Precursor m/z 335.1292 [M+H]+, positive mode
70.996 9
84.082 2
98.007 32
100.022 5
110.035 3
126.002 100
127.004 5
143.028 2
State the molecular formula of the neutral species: C14H18N6O2S
Proposed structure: Cc1ncsc1C(=O)NC1CCN(C(=O)Nc2cn[nH]c2)CC1
State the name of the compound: 4-(4-methyl-1,3-thiazole-5-amido)-N-(1H-pyrazol-4-yl)piperidine-1-carboxamide
Instrument: Bruker timsTOF Pro 2
Which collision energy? 60 eV
Collision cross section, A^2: 171.1
